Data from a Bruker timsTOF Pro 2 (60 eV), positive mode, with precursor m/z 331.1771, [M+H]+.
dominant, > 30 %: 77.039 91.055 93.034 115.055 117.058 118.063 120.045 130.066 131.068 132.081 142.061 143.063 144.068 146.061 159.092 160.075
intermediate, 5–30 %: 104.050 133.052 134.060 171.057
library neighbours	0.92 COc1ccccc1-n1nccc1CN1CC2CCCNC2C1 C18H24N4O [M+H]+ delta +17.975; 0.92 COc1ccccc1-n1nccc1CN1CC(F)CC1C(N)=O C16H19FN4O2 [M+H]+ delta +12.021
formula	C17H22N4O3
precursor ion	C17H23N4O3+
fragments	171.057 C10H7N2O+, 159.092 C10H11N2+, 144.068 C9H8N2+, 133.052 C6H5N4+, 120.045 C7H6NO+, 93.034 C6H5O+, 91.055 C7H7+, 77.039 C6H5+
diagnostic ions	77.039 = phenyl
smiles	COc1ccccc1-n1nccc1CN1CC(OC)CC1C(N)=O
